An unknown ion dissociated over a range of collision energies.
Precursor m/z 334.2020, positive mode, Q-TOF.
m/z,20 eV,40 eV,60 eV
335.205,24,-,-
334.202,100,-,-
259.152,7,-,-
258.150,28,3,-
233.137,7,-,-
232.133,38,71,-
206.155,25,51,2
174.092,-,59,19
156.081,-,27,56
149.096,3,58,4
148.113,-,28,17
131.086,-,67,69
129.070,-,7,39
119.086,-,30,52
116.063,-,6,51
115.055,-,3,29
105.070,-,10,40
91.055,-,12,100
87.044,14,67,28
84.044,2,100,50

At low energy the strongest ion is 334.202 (C19H28NO4+), but at high energy 91.055 (C7H7+) outgrows it.
PRECURSOR_TYPE: [M+H]+. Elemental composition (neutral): C19H27NO4. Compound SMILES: Cc1ccc(C)c(C2CN(C(=O)CC3OCCCO3)C(C)CO2)c1.
